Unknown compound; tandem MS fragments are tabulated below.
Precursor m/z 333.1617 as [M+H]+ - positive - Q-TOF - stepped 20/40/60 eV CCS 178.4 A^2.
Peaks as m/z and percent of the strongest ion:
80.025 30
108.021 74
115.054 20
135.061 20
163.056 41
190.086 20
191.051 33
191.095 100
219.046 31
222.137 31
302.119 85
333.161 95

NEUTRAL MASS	332.1536
PRECURSOR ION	C18H22FN2O3+
FRAGMENTS	302.119 C17H17FNO3+; 191.095 C11H13NO2+; 191.051 C11H8FO2+; 163.056 C10H8FO+; 108.021 C6H4O2+
FORMULA	C18H21FN2O3
SMILES	CNC1CCCN(C(=O)c2ccc(COc3ccc(F)cc3)o2)C1
